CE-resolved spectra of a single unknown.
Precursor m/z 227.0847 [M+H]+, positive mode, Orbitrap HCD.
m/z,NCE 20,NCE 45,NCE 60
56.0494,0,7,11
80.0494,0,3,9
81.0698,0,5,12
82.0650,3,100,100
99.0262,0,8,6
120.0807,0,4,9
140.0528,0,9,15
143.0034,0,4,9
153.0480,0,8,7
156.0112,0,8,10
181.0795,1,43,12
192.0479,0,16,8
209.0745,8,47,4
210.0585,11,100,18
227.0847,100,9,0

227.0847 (C10H15N2O2S+) is most intense at low collision energy but is overtaken by 82.0650 (C5H8N+) at high collision energy.
Product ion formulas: 210.0585 C10H12NO2S+; 209.0745 C10H13N2OS+; 192.0479 C10H10NOS+; 181.0795 C9H13N2S+; 156.0112 C6H6NO2S+; 140.0528 C7H10NS+; 82.0650 C5H8N+; 81.0698 C6H9+
What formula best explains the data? C10H14N2O2S
Elucidated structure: O=C(O)c1csc(CC2CCNCC2)n1
